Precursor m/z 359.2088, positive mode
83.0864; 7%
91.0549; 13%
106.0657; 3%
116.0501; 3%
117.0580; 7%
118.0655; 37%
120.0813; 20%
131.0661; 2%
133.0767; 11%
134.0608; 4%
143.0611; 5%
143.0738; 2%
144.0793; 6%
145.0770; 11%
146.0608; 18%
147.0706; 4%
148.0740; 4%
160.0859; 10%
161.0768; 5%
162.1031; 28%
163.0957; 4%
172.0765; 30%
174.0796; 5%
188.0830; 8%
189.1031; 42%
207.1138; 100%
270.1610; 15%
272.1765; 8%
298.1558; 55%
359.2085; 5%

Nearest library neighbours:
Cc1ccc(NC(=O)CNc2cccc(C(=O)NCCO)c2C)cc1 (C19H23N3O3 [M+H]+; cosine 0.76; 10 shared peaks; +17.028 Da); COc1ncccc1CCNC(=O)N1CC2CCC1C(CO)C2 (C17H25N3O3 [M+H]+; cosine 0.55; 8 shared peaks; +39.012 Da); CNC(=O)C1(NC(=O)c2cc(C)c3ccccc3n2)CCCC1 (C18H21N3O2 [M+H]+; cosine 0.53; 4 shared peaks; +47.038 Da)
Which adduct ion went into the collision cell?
[M+H]+
Formulas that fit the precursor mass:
C19H26N4O3 (+2.9 ppm), C11H30N6O5S (+4.7 ppm), C17H25F3N4O (+9.7 ppm); 44 CHNOPSFCl formulas within 10 ppm
Identify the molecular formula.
C19H26N4O3
PRECURSOR_FORMULA:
C19H27N4O3+
Substructure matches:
amide, alcohol, aniline nitrogen, benzene ring
Which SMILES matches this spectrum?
Cc1c(NCc2noc(C3CCCCC3)n2)cccc1C(=O)NCCO
Structure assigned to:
3-{[(5-cyclohexyl-1,2,4-oxadiazol-3-yl)methyl]amino}-N-(2-hydroxyethyl)-2-methylbenzamide
Instrument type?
Bruker timsTOF Pro 2
Collision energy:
stepped 20/40/60 eV
Collision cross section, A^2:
198.9
